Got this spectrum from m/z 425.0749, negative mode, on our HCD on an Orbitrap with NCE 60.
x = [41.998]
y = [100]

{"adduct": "[M-H]-", "candidate_formulas": "C20H18N4O3S2 (+0.3 ppm), C12H15Cl2F3N10 (+2.7 ppm), C24H17ClF2O3 (-2.9 ppm); 144 CHNOPSFCl formulas within 5 ppm", "formula": "C20H18N4O3S2", "groups": "sulfonamide; benzene ring; thiazole", "smiles": "CCc1nc(-c2cccc(-c3noc(CNS(=O)(=O)c4ccccc4)n3)c2)cs1", "name": "N-({3-[3-(2-ETHYL-1,3-THIAZOL-4-YL)PHENYL]-1,2,4-OXADIAZOL-5-YL}METHYL)BENZENESULFONAMIDE"}
